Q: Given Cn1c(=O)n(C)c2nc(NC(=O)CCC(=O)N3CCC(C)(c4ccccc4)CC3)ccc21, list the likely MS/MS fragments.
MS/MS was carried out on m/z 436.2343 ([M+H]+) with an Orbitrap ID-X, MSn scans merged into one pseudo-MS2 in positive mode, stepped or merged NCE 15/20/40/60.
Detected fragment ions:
strong (>30%): 117.0697 [C9H9+] 258.1488 [C16H20NO2+]
medium (5-30%): 56.0494 [C3H6N+] 91.0541 [C7H7+] 115.0541 [C9H7+] 131.0854 [C10H11+] 230.1539 [C15H20NO+]
weak (<5%): 100.0392 [C4H6NO2+] 105.0698 [C8H9+] 159.1167 [C12H15+] 160.1120 [C11H14N+] 176.1434 [C12H18N+] 202.1225 [C13H16NO+] 215.0927 [C11H11N4O+] 436.2343 [C24H30N5O3+]
